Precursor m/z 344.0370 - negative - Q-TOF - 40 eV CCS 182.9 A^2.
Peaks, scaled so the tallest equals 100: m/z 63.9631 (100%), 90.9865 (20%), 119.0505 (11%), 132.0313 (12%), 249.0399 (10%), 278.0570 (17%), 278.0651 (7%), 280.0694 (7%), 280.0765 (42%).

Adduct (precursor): [M-H]-. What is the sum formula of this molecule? C14H16ClNO5S. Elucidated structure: O=C(NCC1CCS(=O)(=O)C1)c1cc(Cl)c2c(c1)OCCO2.
